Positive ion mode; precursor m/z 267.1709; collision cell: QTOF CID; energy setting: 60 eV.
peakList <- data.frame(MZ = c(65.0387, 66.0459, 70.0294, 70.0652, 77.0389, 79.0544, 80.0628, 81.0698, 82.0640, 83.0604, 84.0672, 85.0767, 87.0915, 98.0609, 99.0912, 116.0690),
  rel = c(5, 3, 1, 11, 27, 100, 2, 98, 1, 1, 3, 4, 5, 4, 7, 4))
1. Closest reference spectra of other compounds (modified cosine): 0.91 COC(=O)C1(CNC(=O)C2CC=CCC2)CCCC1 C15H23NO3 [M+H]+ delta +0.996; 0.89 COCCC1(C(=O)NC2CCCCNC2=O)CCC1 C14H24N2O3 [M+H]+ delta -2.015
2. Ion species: [M+H]+
3. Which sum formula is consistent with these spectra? C14H22N2O3
4. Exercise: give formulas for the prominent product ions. 99.0912 C5H11N2+; 81.0698 C6H9+; 79.0544 C6H7+; 77.0389 C6H5+; 70.0652 C4H8N+
5. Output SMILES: COCC(=O)N1CCN(C(=O)C2CC=CCC2)CC1
